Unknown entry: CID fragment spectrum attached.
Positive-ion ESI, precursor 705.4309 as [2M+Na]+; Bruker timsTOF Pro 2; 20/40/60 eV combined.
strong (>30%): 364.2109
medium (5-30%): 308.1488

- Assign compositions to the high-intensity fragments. 364.2109 C19H27N5NaO+; 308.1488 C15H19N5NaO+
- Propose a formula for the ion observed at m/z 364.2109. C19H27N5NaO+
- Formula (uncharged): C19H27N5O
- Give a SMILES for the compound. CC(C)(C)n1ncnc1CNC(=O)NC1CCCc2ccccc2C1
